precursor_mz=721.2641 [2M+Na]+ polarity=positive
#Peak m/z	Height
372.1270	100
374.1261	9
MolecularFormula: C16H20FN5OS
Instrument: Bruker timsTOF Pro 2
CE: 20/40/60 eV combined
CCS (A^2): 252.0
